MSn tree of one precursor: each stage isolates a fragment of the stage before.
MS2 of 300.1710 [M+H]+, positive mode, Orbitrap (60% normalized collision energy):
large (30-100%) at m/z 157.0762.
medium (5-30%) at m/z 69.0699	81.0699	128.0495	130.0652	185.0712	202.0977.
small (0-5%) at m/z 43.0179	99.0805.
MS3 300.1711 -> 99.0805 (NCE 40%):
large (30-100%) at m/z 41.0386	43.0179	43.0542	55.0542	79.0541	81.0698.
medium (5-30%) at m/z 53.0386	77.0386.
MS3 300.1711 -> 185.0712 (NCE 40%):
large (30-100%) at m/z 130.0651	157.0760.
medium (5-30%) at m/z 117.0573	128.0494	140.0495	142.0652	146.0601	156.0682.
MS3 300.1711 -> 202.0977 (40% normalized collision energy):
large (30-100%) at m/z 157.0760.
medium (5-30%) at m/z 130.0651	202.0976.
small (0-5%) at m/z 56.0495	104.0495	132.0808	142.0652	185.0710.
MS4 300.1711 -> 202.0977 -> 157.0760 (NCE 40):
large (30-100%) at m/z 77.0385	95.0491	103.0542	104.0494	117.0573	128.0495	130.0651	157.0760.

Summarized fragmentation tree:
C17H22N3O2+ -(C11H11N3O)-> C6H11O+
C17H22N3O2+ -(C6H13NO)-> C11H9N2O+
C17H22N3O2+ -(C6H10O)-> C11H12N3O+ -(CH3NO)-> C10H9N2+
1. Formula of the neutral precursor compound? C17H21N3O2
2. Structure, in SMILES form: c1cccc(-n2cc(CC(=O)NC3(C)CCOCC3)cn2)c1
